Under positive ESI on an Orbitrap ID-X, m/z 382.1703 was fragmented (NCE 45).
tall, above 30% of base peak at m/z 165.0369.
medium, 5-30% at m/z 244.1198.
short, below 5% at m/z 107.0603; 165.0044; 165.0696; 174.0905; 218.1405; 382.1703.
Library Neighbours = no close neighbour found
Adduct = [M+H]+
Candidate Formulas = C20H29ClNO2P (+1.5 ppm), C20H23N5OS (+1.8 ppm), C10H27ClF2N7O2P (+2.6 ppm); 37 CHNOPSFCl formulas within 5 ppm
Formula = C20H23N5OS
Smiles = Cc1cccc2nnc(N3CCN(C(=O)c4cc5c(s4)CCCC5)CC3)n12
Name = 1-{5-METHYL-[1,2,4]TRIAZOLO[4,3-A]PYRIDIN-3-YL}-4-(4,5,6,7-TETRAHYDRO-1-BENZOTHIOPHENE-2-CARBONYL)PIPERAZINE
